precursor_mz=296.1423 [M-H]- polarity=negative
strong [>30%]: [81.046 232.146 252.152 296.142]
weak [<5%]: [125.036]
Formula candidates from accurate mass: C14H20FN3O3 (+2.4 ppm), C12H17F2N7 (-6.0 ppm), C9H23N5O4S (+8.4 ppm); 22 CHNOPSFCl formulas within 10 ppm
So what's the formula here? C14H20FN3O3
From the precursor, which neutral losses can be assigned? CO2 (carbon dioxide) to 252.152
2D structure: CC(NC(=O)c1c(C(=O)O)cnn1C)C1CCC(F)CC1
Instrument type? Bruker timsTOF Pro 2
Collision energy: 20/40/60 eV combined
Collision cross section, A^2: 171.8
